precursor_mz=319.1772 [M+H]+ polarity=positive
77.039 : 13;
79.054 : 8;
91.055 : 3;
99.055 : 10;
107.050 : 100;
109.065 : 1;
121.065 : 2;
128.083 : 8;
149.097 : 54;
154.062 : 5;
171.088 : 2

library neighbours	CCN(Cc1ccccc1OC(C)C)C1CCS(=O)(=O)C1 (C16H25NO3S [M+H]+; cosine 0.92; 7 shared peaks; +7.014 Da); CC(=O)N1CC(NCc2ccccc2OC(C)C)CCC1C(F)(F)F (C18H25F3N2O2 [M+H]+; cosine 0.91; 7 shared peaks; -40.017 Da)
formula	C16H22N4O3
diagnostic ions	91.055 = benzyl/tropylium; 77.039 = phenyl
smiles	Cc1noc(CCNC(=O)NCc2ccccc2OC(C)C)n1
instrument	Bruker timsTOF Pro 2
collision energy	stepped 20/40/60 eV
ccs	174.3
